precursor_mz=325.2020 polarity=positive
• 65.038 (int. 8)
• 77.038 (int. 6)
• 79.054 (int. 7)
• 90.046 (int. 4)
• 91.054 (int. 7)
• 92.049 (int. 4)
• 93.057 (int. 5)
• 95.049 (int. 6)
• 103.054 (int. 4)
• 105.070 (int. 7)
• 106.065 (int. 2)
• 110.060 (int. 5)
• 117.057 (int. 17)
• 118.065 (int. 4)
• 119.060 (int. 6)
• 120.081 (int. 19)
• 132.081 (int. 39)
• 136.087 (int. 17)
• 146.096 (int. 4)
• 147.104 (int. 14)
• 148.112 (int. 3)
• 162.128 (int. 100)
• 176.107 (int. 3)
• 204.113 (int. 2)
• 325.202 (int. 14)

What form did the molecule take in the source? [M+H]+. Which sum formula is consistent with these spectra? C19H24N4O. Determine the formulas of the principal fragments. 162.128 C11H16N+, 132.081 C9H10N+, 120.081 C8H10N+. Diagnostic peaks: 77.038 = phenyl. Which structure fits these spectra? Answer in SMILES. CCC(Nc1ccc(C)cc1C)C(=O)NN=Cc1cccc(C)n1. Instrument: Orbitrap ID-X, MSn scans merged into one pseudo-MS2. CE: merged NCE 15/20/40/60.
